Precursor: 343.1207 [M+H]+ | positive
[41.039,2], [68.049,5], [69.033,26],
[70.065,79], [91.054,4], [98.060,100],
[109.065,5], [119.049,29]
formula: C19H19ClN2O2
fragments: 119.049 C8H7O+; 98.060 C5H8NO+; 70.065 C4H8N+
diagnostic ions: 70.065 = pyrrolinium (proline/pyrrolidine immonium)
smiles: Cc1cccc(C(=O)N(CN2CCCC2=O)c2cccc(Cl)c2)c1
instrument: Orbitrap ID-X
collision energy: NCE 60
